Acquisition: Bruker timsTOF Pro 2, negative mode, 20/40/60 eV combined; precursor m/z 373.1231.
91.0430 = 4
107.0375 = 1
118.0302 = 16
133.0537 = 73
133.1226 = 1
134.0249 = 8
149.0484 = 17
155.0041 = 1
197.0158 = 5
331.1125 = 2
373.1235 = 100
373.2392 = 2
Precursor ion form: [M-H]-. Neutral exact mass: 374.1300. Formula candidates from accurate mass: C19H22N2O4S (+0.9 ppm), C18H24ClFO5 (+2.0 ppm), C15H26F3O3PS (+3.0 ppm), C15H28ClFO5S (-7.0 ppm); 115 CHNOPSFCl formulas within 10 ppm. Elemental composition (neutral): C19H22N2O4S. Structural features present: amide, methoxy, sulfonamide, benzene ring, pyrrolidine. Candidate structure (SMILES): c1(NC(C)=O)ccc(S(=O)(=O)N2CCC(c3ccc(OC)cc3)C2)cc1. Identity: N-(4-{[3-(4-methoxyphenyl)pyrrolidin-1-yl]sulfonyl}phenyl)acetamide.
